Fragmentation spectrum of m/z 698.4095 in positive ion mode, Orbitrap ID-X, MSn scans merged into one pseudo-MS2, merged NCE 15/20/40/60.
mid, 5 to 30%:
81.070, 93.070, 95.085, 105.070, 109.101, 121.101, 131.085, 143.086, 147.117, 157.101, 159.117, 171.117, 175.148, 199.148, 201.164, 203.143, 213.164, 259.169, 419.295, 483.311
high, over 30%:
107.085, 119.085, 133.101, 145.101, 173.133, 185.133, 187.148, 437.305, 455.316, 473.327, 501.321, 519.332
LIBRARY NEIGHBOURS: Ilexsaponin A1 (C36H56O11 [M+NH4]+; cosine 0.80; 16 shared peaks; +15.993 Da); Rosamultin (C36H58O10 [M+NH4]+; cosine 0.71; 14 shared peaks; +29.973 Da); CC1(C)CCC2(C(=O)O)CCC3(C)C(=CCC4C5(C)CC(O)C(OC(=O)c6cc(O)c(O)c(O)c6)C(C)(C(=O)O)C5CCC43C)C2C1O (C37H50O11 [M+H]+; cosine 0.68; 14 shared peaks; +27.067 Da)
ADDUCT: [M+NH4]+
FORMULA: C36H56O12
FRAGMENTS: 501.321 C30H45O6+, 455.316 C29H43O4+, 119.085 C9H11+
SMILES: CC1CCC2(C(=O)OC3OC(CO)C(O)C(O)C3O)CCC3(C)C(=CCC4C5(C)CC(O)C(O)C(C)(C(=O)O)C5CCC43C)C2C1(C)O
NAME: Suavissimoside R1
